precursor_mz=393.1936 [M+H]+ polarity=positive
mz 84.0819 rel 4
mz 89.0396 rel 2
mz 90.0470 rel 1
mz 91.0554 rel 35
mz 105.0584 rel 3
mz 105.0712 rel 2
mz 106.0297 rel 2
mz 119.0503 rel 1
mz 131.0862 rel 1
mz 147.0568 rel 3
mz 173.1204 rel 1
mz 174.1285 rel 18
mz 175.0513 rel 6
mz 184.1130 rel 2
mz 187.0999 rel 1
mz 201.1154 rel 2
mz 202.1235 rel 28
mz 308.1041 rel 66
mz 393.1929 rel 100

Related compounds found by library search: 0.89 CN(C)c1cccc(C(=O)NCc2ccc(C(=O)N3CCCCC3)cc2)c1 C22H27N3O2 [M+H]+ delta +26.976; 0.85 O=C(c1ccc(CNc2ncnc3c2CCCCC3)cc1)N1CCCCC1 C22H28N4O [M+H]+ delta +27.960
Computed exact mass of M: 392.1848
Which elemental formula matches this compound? C22H24N4O3
Precursor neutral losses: C5H11N (piperidine) to 308.1041
Do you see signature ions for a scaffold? 91.0554 = benzyl/tropylium, 84.0819 = tetrahydropyridinium (piperidine type)
Molecular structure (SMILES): c1(C(=O)N2CCCCC2)ccc(CNC(=O)c2cc(C)nc3onc(C)c23)cc1
Instrument: Bruker timsTOF Pro 2
Which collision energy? stepped 20/40/60 eV
